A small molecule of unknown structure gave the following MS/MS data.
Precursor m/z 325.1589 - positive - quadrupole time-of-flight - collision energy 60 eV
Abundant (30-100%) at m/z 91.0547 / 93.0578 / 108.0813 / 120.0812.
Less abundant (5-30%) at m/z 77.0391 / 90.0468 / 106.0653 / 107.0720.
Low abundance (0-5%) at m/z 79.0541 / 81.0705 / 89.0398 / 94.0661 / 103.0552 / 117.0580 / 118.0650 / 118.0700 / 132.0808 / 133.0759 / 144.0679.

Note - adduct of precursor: [M+H]+
How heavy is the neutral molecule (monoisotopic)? 324.1508
What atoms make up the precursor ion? C16H25N2O3S+
Key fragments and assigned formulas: 120.0812 C8H10N+, 108.0813 C7H10N+, 106.0653 C7H8N+, 93.0578 C6H7N+, 91.0547 C7H7+
What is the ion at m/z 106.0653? C7H8N+
Assign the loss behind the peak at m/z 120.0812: C8H15NO3S
Telltale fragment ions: 91.0547 = benzyl/tropylium, 77.0391 = phenyl
Formula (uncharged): C16H24N2O3S
Compute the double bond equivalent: 6
Which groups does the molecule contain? amide, secondary amine, benzene ring
Structure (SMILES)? CNCC(=O)Nc1cccc(CS(=O)(=O)C2CCCCC2)c1
Known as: N-{3-[(cyclohexanesulfonyl)methyl]phenyl}-2-(methylamino)acetamide
